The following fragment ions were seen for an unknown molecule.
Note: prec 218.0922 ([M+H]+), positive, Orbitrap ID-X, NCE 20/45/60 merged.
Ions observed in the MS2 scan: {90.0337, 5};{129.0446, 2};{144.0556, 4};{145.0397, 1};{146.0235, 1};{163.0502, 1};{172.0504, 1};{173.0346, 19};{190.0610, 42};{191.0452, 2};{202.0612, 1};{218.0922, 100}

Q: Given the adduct [M+H]+, what is the neutral mass? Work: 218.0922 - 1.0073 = 217.0849 Da.
Mass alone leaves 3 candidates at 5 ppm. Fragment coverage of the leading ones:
C11H11N3O2 -0.9 ppm, 97%
C8H15ClF3N +1.9 ppm, 0%
C6H12ClN7 +3.0 ppm, 1%
The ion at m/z 144.0556 discriminates the candidates: C11H11N3O2 gives C8H6N3+, while C6H12ClN7 offers no subformula.
The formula C11H11N3O2 best accounts for the observed fragments, at -0.9 ppm and RDBE 8.
Product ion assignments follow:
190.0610 C9H8N3O2+, loss of ethylene (C2H4)
173.0346 C9H5N2O2+, loss of dimethylamine or ethylamine (C2H7N)
144.0556 C8H6N3+, loss of C3H6O2
Which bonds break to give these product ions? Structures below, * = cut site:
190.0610 *Nc1ncnc2cc(C(=O)O)ccc12
173.0346 *c1ncnc2cc(C(=O)O)ccc12
144.0556 *Nc1ncnc2cc(*)ccc12
Final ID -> CCNc1ncnc2cc(C(=O)O)ccc12 | C11H11N3O2
